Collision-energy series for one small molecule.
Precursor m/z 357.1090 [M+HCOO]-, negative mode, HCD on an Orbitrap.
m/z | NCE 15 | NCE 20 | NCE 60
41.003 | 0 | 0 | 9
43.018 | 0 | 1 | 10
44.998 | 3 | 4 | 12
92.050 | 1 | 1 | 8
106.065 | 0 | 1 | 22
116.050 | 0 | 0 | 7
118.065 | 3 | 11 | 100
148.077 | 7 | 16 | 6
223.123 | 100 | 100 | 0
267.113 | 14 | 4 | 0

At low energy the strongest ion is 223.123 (C15H15N2-), but at high energy 118.065 (C8H8N-) outgrows it.
Q: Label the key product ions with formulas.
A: 267.113 C16H15N2O2-; 223.123 C15H15N2-; 148.077 C9H10NO-; 118.065 C8H8N-; 106.065 C7H8N-; 44.998 CHO2-
Q: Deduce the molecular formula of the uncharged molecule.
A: C17H16N2O4
Q: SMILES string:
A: O=C(Nc1ccccc1)OCC1CN(c2ccccc2)C(=O)O1
Q: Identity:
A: (2-oxo-3-phenyl-1,3-oxazolidin-5-yl)methyl phenylcarbamate
